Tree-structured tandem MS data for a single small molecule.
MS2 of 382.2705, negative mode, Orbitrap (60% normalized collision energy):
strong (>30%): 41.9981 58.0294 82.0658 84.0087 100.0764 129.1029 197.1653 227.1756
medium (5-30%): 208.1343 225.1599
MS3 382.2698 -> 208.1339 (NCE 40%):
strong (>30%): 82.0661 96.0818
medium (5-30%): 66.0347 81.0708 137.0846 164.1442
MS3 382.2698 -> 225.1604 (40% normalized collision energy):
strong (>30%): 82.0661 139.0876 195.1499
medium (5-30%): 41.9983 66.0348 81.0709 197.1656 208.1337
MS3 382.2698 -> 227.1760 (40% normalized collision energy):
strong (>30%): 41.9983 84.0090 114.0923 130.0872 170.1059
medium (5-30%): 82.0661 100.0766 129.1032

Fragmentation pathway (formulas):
C20H36N3O4- -(C8H18N2O2)-> C12H18NO2-
C20H36N3O4- -(C8H15NO2)-> C12H21N2O2-
C20H36N3O4- -(C8H13NO2)-> C12H23N2O2-
Note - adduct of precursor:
[M-H]-
Which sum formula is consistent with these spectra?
C20H37N3O4
Can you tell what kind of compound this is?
Amino acids, peptides, and analogues
SMILES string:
CCCCC(C=O)NC(=O)C(CC(C)C)NC(=O)C(CC(C)C)NC(C)=O
Proposed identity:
Calpain inhibitor I
